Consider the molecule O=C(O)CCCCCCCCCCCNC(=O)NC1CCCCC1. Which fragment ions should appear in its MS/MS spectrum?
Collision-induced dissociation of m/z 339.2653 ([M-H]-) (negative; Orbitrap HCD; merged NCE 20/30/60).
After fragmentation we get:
41.9981	123	CNO-
196.1698	64	C12H22NO-
214.1806	999	C12H24NO2-
240.1598	432	C13H22NO3-
339.2638	553	C19H35N2O3-
